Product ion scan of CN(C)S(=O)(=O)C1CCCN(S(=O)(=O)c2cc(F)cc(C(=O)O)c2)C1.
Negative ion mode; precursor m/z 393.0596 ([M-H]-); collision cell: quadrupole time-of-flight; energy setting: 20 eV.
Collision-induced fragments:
393.0591: I = 999
242.0654: I = 675
306.0272: I = 432
349.0699: I = 410
162.0595: I = 240
255.0472: I = 147
108.0117: I = 42
240.0509: I = 21
CCS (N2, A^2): 189.3
